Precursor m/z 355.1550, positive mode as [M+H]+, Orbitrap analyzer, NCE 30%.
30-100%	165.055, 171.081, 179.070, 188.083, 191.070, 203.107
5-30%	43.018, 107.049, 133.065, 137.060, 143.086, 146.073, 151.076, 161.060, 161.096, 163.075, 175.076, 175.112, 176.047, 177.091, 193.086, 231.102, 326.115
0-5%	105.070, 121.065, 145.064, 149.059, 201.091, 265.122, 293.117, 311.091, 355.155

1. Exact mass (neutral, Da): 354.1467
2. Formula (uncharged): C21H22O5
3. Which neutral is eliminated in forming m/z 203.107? C8H8O3
4. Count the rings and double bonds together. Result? 11
5. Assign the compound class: Phenylpropanoids and polyketides / 2-arylbenzofuran flavonoids
6. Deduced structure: CC=Cc1cc(OC)c2c(c1)C(C)C(c1cc(OC)c3c(c1)OCO3)O2
